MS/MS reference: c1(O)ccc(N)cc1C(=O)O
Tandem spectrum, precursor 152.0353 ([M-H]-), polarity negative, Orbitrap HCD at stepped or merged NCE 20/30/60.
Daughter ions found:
152.035:49 108.045:100 107.037:25 78.034:3
